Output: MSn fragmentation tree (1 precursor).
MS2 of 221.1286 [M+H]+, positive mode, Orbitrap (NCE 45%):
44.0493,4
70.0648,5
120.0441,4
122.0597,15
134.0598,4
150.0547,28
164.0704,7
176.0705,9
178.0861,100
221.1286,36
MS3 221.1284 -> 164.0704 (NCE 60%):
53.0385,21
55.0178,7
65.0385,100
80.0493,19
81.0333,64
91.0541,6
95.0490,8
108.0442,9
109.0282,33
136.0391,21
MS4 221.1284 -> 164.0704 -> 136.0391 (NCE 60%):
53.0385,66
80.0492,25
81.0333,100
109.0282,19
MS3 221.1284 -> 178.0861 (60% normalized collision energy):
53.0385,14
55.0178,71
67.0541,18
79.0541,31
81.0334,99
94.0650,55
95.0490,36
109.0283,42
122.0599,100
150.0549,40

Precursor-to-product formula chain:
C12H17N2O2+ -(C3H7N)-> C9H10NO2+ -(C2H4)-> C7H6NO2+
C12H17N2O2+ -(C2H5N)-> C10H12NO2+
Suggest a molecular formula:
C12H16N2O2
In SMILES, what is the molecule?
c1cc2c(c(N3CCNCC3)c1)OCCO2
Compound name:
Eltoprazine
